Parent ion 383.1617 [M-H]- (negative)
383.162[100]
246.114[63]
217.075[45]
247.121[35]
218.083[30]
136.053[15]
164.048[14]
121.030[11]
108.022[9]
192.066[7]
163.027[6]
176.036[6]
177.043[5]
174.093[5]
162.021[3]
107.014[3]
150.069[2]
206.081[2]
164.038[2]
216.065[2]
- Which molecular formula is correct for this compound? C21H24N2O5
- Tentative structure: C(Oc1ccc(C(=O)N2CCC(C(=O)O)CC2)cc1OCC)c1cccnc1
- Which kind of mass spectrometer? Bruker timsTOF Pro 2
- Collision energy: 20/40/60 eV combined
- Collision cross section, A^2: 191.0
